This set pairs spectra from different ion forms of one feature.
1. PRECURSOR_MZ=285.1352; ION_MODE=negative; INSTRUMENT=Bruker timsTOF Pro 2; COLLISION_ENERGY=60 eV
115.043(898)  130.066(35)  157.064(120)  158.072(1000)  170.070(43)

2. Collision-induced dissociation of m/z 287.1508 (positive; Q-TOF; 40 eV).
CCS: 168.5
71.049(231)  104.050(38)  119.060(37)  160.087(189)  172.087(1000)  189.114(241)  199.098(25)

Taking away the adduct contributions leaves 286.1425 from 285.1352 as [M-H]-; 286.1435 from 287.1508 as [M+H]+.
{"formula": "C15H18N4O2", "fragments": "from the [M+H]+ precursor, 189.114 C10H13N4+, 172.087 C10H10N3+, 160.087 C9H10N3+, 71.049 C4H7O+", "smiles": "O=C(NCCc1nc(-c2ccccc2)n[nH]1)C1CCCO1"}
